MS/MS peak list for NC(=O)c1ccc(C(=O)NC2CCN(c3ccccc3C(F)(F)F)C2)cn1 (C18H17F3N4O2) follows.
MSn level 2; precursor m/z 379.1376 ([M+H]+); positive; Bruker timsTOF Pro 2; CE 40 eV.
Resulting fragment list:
strong (>30%): 194.0785 174.0720 154.0659 149.0353 [C7H5N2O2+]
medium (5-30%): 359.1316 [C18H17F2N4O2+] 214.0845 [C11H11F3N+] 213.0766 [C11H9N4O+] 172.0375 [C8H5F3N+] 154.0471 121.0402 [C6H5N2O+] 78.0339 [C5H4N+]
weak (<5%): 218.0922 [C11H12N3O2+] 212.0681 [C11H9F3N+] 204.0777 [C10H10N3O2+] 190.0607 [C9H8N3O2+] 171.0932 166.0480 162.0662 [C8H8N3O+] 148.0551 [C9H7FN+] 130.0653 [C9H8N+]
